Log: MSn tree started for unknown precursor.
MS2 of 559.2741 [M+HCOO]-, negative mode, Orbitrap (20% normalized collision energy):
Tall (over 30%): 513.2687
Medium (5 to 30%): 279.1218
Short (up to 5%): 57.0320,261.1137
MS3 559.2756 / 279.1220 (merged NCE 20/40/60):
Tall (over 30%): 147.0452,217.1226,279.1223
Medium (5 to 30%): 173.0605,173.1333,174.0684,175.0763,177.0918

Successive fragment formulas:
C27H43O12-, minus C12H24O7 gives C15H19O5-
Give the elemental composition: C26H42O10. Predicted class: Lipids and lipid-like molecules > Fatty Acyls > Fatty acyl glycosides. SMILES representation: C1(O)CC2C(C)(C(=O)O)CCCC2(C)C23CCC(C)(CCOC4OC(CO)C(O)C(O)C4O)CC12O3.
